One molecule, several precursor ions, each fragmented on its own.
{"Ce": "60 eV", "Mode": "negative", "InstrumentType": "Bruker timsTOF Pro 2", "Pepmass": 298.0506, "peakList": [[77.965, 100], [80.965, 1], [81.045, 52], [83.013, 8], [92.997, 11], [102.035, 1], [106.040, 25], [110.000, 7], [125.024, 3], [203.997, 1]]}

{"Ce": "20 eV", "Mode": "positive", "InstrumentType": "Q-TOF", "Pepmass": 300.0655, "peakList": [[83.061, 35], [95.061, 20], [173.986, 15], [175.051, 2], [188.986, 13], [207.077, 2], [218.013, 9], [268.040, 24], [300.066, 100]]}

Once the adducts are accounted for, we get 299.0579 from 298.0506 as [M-H]-; 299.0582 from 300.0655 as [M+H]+.
Assigned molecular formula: C11H13N3O5S
Interpreted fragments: from the [M+H]+ precursor, 268.040 C10H10N3O4S+; 188.986 C6H5O5S+; 173.986 C5H4NO4S+; 95.061 C5H7N2+; 83.061 C4H7N2+
Q: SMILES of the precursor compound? COC(=O)c1ccc(S(=O)(=O)NCc2c[nH]nc2C)o1
